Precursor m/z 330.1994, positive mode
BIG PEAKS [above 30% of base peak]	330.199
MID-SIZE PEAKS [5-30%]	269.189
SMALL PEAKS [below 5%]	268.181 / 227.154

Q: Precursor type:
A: [M+H]+
Q: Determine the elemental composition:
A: C19H27N3S
Q: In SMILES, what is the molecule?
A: C12(CCNCC1)N=C(SCC)C(c1ccc(C(C)(C)C)cc1)=N2
Q: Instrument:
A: Orbitrap ID-X
Q: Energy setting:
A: NCE 20
